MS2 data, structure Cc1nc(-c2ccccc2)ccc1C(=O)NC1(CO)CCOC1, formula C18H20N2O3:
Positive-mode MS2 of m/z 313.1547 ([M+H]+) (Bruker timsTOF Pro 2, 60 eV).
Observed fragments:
big peaks [above 30% of base peak] | 141.0701; 167.0732 [C12H9N+]; 168.0808 [C12H10N+]
mid-size peaks [5-30%] | 104.0495 [C7H6N+]; 115.0544; 128.0598; 153.0575 [C11H7N+]; 170.0946; 196.0762 [C13H10NO+]
small peaks [below 5%] | 92.0502 [C6H6N+]; 103.0546; 127.0544; 151.0546 [C12H7+]; 166.0655 [C12H8N+]; 183.1032; 213.1027 [C13H13N2O+]
CCS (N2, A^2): 181.2
